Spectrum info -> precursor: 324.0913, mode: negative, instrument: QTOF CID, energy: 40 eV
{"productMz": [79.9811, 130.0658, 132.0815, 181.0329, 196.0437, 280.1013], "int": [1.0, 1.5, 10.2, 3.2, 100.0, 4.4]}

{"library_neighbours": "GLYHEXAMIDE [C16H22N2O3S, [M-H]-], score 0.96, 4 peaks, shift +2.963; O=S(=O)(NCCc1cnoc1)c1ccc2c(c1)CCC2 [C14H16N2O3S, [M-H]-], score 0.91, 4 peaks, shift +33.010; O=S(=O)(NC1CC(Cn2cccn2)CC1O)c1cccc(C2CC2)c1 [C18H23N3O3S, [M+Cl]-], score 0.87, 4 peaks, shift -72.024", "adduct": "[M-H]-", "neutral_mass": "325.0984", "formula": "C15H19NO5S", "fragments": "280.1013 C14H18NO3S-, 196.0437 C9H10NO2S-, 181.0329 C9H9O2S-", "groups": "carboxylic acid, alcohol, sulfonamide, benzene ring, piperidine", "smiles": "O=C(O)C1(O)CCCN(S(=O)(=O)c2ccc3c(c2)CCC3)C1", "name": "1-(2,3-dihydro-1H-indene-5-sulfonyl)-3-hydroxypiperidine-3-carboxylic acid"}
